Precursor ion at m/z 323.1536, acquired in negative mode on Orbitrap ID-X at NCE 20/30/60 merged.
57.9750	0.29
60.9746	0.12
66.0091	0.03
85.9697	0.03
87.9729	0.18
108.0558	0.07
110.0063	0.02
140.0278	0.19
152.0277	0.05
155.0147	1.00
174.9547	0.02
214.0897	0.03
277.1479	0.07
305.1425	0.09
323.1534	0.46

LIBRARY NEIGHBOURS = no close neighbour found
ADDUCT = [M-H]-
FORMULA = C15H24N4O2S
SMILES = CC1CCCC(NC(=O)C[S+]([O-])c2n[nH]c(C3CC3)n2)C1C
